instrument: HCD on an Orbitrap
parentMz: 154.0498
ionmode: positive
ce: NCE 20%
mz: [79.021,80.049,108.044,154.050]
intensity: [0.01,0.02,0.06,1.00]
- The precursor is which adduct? [M+H]+
- Molecule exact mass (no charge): 153.0426
- Give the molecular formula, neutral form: C7H7NO3
- Assigned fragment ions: 108.044 C6H6NO+
- What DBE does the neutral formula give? 5
- Structure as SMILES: O=C(O)Cc1ccc(=O)[nH]c1
